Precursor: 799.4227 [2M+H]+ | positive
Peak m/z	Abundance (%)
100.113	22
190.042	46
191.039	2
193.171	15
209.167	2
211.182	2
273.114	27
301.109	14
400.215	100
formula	C21H26FN5O2
precursor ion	C42H53F2N10O4+
fragments	301.109 C15H14FN4O2+, 273.114 C14H14FN4O+, 100.113 C6H14N+
smiles	CC1CCCN(C(=O)C2CCN(C(=O)c3ccc(-n4cncn4)c(F)c3)CC2)C1
instrument	Bruker timsTOF Pro 2
collision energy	60 eV
ccs	284.7
